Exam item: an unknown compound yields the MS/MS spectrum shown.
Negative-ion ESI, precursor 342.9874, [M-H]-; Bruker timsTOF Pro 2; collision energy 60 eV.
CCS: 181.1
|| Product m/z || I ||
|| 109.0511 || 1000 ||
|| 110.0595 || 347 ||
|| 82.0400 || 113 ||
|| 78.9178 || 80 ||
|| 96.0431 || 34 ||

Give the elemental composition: C11H13BrN4O2S. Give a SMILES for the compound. Cc1nc(NS(=O)(=O)Cc2ccc(Br)cc2)n(C)n1.
